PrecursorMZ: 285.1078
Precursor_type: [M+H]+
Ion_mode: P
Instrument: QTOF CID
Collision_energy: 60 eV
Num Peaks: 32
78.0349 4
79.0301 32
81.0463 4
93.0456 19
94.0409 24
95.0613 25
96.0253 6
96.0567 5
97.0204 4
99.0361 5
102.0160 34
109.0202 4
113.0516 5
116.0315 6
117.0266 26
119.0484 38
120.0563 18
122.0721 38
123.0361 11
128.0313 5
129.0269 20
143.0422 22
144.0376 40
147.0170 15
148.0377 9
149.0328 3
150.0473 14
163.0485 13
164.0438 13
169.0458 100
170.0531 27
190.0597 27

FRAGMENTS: 190.0597 C7H7F3N3+; 170.0531 C7H6F2N3+; 144.0376 C5H4F2N3+; 122.0721 C6H8N3+; 79.0301 C4H3N2+
FORMULA: C11H11F3N6
SMILES: FC(F)(F)c1ccnc(NCCNc2cnccn2)n1
